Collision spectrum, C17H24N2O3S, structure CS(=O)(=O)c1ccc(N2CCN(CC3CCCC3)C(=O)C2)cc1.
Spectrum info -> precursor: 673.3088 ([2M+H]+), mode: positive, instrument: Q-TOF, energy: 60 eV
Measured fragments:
72.0442[0.02] C3H6NO+,83.0851[0.05] C6H11+,86.0601[0.09] C4H8NO+,126.1290[0.08] C8H16N+,131.0758[0.02],154.1227[0.26] C9H16NO+,176.0949[0.17] C10H12N2O+,212.0745[0.11] C10H14NO2S+,226.0536[0.32] C10H12NO3S+,239.0841[0.02] C11H15N2O2S+,255.0792[0.37] C11H15N2O3S+,337.1583[1.00] C17H25N2O3S+
